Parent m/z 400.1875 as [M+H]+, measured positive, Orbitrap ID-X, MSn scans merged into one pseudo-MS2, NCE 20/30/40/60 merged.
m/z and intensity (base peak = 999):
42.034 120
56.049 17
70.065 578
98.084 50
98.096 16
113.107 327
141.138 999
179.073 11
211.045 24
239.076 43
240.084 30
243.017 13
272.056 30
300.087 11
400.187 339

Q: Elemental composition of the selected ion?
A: C22H30N3S2+
Q: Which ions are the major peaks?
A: 141.138 C8H17N2+, 113.107 C6H13N2+, 70.065 C4H8N+
Q: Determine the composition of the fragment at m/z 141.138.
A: C8H17N2+
Q: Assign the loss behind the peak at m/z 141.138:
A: C14H13NS2
Q: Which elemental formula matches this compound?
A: C22H29N3S2
Q: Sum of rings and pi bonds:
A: 10
Q: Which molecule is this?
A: thiethylperazine
Q: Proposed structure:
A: CCSc1ccc2c(c1)N(CCCN1CCN(C)CC1)c1ccccc1S2
